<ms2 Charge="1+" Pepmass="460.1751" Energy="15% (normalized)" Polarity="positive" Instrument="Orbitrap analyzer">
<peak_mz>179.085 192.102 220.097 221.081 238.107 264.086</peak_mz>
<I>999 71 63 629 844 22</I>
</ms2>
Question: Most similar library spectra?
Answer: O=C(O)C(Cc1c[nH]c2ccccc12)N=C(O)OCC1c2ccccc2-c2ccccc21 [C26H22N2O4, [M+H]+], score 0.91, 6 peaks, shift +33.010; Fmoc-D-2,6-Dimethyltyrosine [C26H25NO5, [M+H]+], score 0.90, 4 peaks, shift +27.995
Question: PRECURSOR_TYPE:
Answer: [M+H]+
Question: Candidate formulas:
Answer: C27H25NO6 (-0.8 ppm), C22H34ClNO3S2 (+2.1 ppm), C21H30ClNO8 (+4.0 ppm); 106 CHNOPSFCl formulas within 5 ppm
Question: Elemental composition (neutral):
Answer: C27H25NO6
Question: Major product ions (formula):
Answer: 238.107 C12H16NO4+; 221.081 C12H13O4+; 220.097 C12H14NO3+; 192.102 C11H14NO2+; 179.085 C14H11+
Question: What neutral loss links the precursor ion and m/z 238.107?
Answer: C15H10O2
Question: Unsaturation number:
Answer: 16
Question: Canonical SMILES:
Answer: CC1(C)Oc2ccc(CC(NC(=O)OCC3c4ccccc4-c4ccccc43)C(=O)O)cc2O1
Question: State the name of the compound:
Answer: Fmoc-DOPA(acetonide)-OH
